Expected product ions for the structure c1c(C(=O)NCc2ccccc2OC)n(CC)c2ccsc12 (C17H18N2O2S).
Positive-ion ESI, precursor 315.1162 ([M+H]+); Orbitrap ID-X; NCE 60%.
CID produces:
Intermediate (5-30%): 160.021 [C9H6NS+] 150.037 [C8H8NS+] 149.029 [C8H7NS+] 123.026 122.006 [C6H4NS+] 119.060 117.057 [C8H7N+] 109.065 [C7H9O+] 93.070 [C7H9+]
Dominant (>30%): 178.032 [C9H8NOS+] 121.065 [C8H9O+] 91.054 [C7H7+]
